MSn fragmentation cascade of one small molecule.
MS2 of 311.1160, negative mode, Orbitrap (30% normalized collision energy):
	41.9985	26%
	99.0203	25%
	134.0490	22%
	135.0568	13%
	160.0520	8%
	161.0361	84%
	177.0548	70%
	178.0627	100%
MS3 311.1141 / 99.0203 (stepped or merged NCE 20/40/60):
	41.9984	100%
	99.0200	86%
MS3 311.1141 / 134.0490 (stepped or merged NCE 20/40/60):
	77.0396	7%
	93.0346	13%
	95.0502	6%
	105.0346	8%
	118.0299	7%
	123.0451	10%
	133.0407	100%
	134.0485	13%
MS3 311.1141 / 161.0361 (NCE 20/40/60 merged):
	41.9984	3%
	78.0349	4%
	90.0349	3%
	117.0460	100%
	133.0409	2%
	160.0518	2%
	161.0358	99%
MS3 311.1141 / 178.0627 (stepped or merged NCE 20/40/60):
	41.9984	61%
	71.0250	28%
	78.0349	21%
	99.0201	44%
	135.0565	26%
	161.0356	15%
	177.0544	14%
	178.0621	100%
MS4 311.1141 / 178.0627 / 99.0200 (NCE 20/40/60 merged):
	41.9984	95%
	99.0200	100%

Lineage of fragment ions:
C16H15N4O3-, minus C13H12N2O gives C3H3N2O2-
C16H15N4O3-, minus C9H9N2O2 gives C7H6N2O-
C16H15N4O3-, minus C8H10N2O gives C8H5N2O2-
C16H15N4O3-, minus C8H7NO gives C8H8N3O2-, minus C5H5N gives C3H3N2O2-
Adduct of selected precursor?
[M-H]-
Deduce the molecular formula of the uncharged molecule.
C16H16N4O3
Can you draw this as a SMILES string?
c1cc(C(=O)NCC(=O)NN=Cc2ccc(OC)cc2)ccn1
